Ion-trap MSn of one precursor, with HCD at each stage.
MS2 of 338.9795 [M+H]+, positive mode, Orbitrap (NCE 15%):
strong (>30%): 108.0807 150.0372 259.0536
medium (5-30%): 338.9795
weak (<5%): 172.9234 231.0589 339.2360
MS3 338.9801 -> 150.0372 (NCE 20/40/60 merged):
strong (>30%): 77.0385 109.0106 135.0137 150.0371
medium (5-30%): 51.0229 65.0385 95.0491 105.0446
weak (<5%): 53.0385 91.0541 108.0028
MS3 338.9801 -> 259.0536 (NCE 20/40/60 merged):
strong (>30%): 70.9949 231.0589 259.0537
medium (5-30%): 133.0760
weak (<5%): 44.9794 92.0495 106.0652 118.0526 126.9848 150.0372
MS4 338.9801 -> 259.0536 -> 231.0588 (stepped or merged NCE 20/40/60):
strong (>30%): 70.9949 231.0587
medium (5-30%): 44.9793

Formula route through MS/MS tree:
C13H12BrN2O2S+ -(C5H4BrNO2)-> C8H8NS+
C13H12BrN2O2S+ -(BrH)-> C13H11N2O2S+ -(CO)-> C12H11N2OS+
Molecular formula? C13H11BrN2O2S
In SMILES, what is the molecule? CN(C(=S)NC(=O)c1ccc(Br)o1)c1ccccc1
